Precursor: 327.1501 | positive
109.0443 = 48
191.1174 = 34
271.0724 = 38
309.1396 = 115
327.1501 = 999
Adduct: [M+H]+
Neutral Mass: 326.1431
Formula: C19H19FN2O2
Fragments: 309.1396 C19H18FN2O+; 191.1174 C11H15N2O+; 109.0443 C7H6F+
Smiles: c1(CC(=O)Nc2ccc(C)c(N3CCCC3=O)c2)ccc(F)cc1
Instrument: Orbitrap ID-X
Collision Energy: NCE 20%
